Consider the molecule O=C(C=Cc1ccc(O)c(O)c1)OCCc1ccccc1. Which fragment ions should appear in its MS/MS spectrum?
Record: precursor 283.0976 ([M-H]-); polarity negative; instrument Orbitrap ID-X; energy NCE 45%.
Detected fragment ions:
133.029 17 "C8H5O2-" | 134.037 15 "C8H6O2-" | 135.045 100 "C8H7O2-" | 161.024 31 "C9H5O3-" | 179.035 15 "C9H7O4-"
